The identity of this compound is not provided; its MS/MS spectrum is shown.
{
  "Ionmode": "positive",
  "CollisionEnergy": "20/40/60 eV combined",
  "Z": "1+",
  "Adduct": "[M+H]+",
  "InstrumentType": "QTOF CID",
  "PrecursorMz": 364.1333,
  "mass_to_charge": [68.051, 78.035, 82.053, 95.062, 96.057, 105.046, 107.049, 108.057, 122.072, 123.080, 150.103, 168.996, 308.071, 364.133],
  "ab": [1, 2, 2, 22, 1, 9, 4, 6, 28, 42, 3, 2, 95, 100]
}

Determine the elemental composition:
C17H21N3O4S
Please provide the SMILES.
CCC(C)n1ncc(NS(=O)(=O)c2ccc(C(=O)O)cc2)c1C1CC1
